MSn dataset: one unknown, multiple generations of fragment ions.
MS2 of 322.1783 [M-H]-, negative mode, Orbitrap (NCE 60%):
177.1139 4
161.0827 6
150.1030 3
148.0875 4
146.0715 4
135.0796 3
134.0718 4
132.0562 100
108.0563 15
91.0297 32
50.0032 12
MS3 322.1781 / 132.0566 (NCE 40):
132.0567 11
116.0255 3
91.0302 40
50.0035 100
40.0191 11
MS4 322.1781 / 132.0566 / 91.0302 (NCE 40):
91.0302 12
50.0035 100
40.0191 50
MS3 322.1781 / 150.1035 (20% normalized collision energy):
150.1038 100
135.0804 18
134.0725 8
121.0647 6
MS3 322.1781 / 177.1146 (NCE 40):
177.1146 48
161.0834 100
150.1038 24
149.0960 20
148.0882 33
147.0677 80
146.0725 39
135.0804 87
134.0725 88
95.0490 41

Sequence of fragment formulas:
C17H20N7-, minus C10H14N4 gives C7H6N3-, minus C2H3N gives C5H3N2-
C17H20N7-, minus C9H8N4 gives C8H12N3-
C17H20N7-, minus C8H7N3 gives C9H13N4-
Give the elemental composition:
C17H21N7
Structure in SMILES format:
c1cc(N2CC3(CN(C)CC3c3n[nH]c(C)n3)C2)nc(C)c1C#N
